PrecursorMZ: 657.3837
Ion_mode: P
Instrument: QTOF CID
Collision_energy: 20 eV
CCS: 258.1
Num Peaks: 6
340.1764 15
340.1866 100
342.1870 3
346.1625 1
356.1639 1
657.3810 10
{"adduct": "[2M+Na]+", "formula": "C15H23N7O", "precursor_ion": "C30H46N14NaO2+", "fragments": "340.1866 C15H23N7NaO+"}
